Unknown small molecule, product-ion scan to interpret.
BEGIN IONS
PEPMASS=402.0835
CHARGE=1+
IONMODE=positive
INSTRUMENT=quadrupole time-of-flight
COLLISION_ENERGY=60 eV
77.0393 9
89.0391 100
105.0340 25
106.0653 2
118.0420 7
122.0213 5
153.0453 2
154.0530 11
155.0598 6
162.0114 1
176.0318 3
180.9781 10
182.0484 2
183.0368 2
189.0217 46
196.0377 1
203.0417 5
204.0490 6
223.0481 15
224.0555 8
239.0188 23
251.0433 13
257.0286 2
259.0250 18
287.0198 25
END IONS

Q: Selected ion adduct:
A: [M+H]+
Q: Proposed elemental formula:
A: C17H15ClF3N3O3
Q: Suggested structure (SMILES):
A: O=C(NCC1(C(=O)O)CC1)c1ccc(Cn2cc(Cl)c(C(F)(F)F)n2)cc1
